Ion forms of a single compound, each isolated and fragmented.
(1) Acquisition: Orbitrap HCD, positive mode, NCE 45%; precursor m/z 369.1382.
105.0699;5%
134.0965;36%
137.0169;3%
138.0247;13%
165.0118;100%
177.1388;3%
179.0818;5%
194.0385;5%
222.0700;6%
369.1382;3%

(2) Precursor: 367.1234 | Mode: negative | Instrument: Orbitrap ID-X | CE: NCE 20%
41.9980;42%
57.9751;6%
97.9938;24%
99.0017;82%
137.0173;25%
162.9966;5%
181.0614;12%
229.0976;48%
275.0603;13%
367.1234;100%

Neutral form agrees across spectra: 368.1309 from 369.1382 as [M+H]+, 368.1307 from 367.1234 as [M-H]-.
1. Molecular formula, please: C19H20N4O2S
2. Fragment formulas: from the [M+H]+ precursor, 222.0700 C10H12N3OS+, 194.0385 C8H8N3OS+, 165.0118 C7H5N2OS+, 138.0247 C6H6N2S+, 134.0965 C9H12N+
3. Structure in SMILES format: O=C1NCCCN(C(=O)Cc2csc3nccn23)C1Cc1ccccc1
